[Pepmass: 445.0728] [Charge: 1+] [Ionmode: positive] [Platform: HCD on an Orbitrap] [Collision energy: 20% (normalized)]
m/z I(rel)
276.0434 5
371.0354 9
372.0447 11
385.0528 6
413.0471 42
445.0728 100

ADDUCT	[M+H]+
FORMULA	C20H17ClN4O4S
SMILES	c1cc(C2=NC(CC(=O)OC)c3nnc(C)n3-c3sc(C(=O)O)c(C)c32)ccc1Cl
NAME	PROTAC BET-binding moiety 2
